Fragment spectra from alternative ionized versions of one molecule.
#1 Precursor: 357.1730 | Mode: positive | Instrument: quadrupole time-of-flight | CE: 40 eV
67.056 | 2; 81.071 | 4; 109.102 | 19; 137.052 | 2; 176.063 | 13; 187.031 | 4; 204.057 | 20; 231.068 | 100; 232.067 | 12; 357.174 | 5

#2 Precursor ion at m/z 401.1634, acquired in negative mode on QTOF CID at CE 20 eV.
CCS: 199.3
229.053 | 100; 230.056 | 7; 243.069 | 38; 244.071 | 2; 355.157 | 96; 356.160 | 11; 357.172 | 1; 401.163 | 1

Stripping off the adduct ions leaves 356.1657 from 357.1730 as [M+H]+, 356.1652 from 401.1634 as [M+HCOO]-.
So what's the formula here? C19H21FN4O2. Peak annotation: from the [M+H]+ precursor, 231.068 C11H8FN4O+; 109.102 C8H13+; 81.071 C6H9+. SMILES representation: CC1CCC(O)(Cn2cnc3c(cnn3-c3ccc(F)cc3)c2=O)CC1.
